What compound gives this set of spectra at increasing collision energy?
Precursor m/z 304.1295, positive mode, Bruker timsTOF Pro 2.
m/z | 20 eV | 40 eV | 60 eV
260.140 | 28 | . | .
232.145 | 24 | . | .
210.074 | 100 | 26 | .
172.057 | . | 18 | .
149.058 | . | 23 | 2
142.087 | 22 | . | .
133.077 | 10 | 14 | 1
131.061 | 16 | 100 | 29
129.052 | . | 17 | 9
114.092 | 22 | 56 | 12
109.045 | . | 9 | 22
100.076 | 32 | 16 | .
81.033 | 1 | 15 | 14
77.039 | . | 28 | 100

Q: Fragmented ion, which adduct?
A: [M+H]+
Q: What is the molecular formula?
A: C15H17N3O4
Q: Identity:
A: 4-[2-(2-methylmorpholin-4-yl)-2-oxoethyl]-3-phenyl-4,5-dihydro-1,2,4-oxadiazol-5-one
Q: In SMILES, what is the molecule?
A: CC1CN(C(=O)Cn2c(-c3ccccc3)noc2=O)CCO1
